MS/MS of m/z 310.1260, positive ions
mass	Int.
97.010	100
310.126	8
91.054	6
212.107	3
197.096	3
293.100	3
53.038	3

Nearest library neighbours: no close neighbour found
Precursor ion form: [M+H]+
Give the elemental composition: C19H19NOS
Label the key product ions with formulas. 212.107 C14H14NO+; 97.010 C5H5S+; 91.054 C7H7+
Any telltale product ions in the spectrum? 91.054 = benzyl/tropylium
Connectivity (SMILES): c1ccc(COc2cccc(CNCc3cccs3)c2)cc1
Instrument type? Orbitrap ID-X
Energy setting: stepped or merged NCE 15/20/60
